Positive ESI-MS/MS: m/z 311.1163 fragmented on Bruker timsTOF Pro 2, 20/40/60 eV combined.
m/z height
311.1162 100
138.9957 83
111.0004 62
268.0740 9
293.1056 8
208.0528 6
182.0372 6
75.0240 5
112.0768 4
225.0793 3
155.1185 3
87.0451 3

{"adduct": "[M+H]+", "candidate_formulas": "C15H19ClN2O3 (+1.9 ppm), C14H16F2N4S (+8.5 ppm), C18H15FN2O2 (-8.8 ppm), C16H22O2S2 (+9.4 ppm); 46 CHNOPSFCl formulas within 10 ppm", "formula": "C15H19ClN2O3", "fragments": "293.1056 C15H18ClN2O2+; 268.0740 C13H15ClNO3+; 208.0528 C11H11ClNO+; 182.0372 C9H9ClNO+; 138.9957 C7H4ClO+; 112.0768 C6H10NO+; 111.0004 C6H4Cl+; 75.0240 C6H3+", "smiles": "O=C(O)CCCN1CCN(C(=O)c2cccc(Cl)c2)CC1"}
